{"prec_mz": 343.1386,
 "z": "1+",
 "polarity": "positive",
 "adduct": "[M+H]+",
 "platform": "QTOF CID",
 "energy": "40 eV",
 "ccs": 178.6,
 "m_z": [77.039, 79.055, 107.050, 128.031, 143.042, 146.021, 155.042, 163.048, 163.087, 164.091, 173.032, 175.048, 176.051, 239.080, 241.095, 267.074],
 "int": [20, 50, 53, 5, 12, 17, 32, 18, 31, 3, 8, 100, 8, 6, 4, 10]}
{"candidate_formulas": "C15H17F3N4O2 (+2.8 ppm), C11H24FN4O3PS (+6.6 ppm), C10H24ClN6O3P (-6.7 ppm), C8H14F4N10O (+7.3 ppm); 67 CHNOPSFCl formulas within 10 ppm", "formula": "C15H17F3N4O2", "smiles": "Cc1noc(C2CC(O)C(CNc3cccc(C(F)(F)F)n3)C2)n1"}
